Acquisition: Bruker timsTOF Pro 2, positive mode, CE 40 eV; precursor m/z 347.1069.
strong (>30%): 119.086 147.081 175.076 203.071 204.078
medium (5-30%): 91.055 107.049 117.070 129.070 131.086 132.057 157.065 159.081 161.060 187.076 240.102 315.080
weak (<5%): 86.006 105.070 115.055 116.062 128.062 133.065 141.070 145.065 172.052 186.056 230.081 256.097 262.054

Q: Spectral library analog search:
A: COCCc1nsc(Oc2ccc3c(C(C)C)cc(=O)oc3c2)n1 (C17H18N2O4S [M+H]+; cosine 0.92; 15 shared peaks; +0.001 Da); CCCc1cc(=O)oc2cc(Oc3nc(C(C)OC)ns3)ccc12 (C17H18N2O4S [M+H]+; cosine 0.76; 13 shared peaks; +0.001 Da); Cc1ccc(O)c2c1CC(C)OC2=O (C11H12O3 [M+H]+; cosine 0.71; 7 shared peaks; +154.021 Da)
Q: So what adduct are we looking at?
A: [M+H]+
Q: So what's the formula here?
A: C17H18N2O4S
Q: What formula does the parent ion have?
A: C17H19N2O4S+
Q: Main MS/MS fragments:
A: 204.078 C12H12O3+; 203.071 C12H11O3+; 175.076 C11H11O2+; 147.081 C10H11O+; 131.086 C10H11+
Q: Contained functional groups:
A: methoxy; benzene ring
Q: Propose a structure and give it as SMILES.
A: s1nc(C(C)OC)nc1Oc1ccc2c(C(C)C)cc(=O)oc2c1
